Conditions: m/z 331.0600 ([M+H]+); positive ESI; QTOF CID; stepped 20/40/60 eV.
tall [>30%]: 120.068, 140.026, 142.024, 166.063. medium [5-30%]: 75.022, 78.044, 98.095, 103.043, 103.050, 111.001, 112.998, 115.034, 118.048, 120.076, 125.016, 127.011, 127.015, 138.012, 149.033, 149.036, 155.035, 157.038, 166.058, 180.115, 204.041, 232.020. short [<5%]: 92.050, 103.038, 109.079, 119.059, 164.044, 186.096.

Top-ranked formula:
C15H11ClN4O3
Single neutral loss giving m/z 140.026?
C8H5N3O3
Diagnostic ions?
125.016 = chlorobenzyl
Give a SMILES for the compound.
O=[N+]([O-])c1cccc(-c2noc(CNc3ccc(Cl)cc3)n2)c1
